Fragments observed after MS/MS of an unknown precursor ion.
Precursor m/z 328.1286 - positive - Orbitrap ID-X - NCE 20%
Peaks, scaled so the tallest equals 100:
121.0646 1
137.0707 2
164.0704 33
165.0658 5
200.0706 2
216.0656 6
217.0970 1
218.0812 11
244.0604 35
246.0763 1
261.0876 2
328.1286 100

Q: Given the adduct [M+H]+, what is the neutral mass? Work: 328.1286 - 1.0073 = 327.1213 Da.
My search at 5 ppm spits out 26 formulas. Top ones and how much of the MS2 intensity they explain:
C11H18N7O3P +1.4 ppm, 62%
C17H17N3O4 -1.8 ppm, 98%
C10H17N9O2S -3.9 ppm, 97%
We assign C17H17N3O4, which fits the MS/MS peaks best (-1.8 ppm; RDBE = 11).
Interpretation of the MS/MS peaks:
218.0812 C12H12NO3+, loss of C5H6N2O
216.0656 C12H10NO3+, loss of C5H8N2O
165.0658 C8H9N2O2+, loss of C9H9NO2
164.0704 C9H10NO2+, loss of C8H8N2O2
Structural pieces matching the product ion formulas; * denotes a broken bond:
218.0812 *C1CC(=O)N(c2ccc3c(c2)OCCO3)C1
216.0656 *C1CC(=O)N(c2ccc3c(c2)OCCO3)C1
165.0658 *C(=O)CC(*)c1nc(C2CC2)no1
164.0704 *CN(*)c1ccc2c(c1)OCCO2
All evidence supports C17H17N3O4 with the connectivity O=C1CC(c2nc(C3CC3)no2)CN1c1ccc2c(c1)OCCO2.
